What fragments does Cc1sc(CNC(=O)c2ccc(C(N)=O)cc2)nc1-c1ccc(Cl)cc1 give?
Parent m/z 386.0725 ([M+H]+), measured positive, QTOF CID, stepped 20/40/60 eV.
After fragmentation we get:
> 30 % at m/z 222.0145 [C11H9ClNS+],148.0401 [C8H6NO2+],181.9958,386.0730 [C19H17ClN3O2S+],103.0185 [C7H3O+].
5–30 % at m/z 120.0450 [C7H6NO+],180.9880,187.0455 [C11H9NS+],147.0271,75.0232 [C6H3+].
≤ 5 % at m/z 186.0379 [C11H8NS+],138.0238,92.0499 [C6H6N+].
CCS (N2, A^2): 199.1
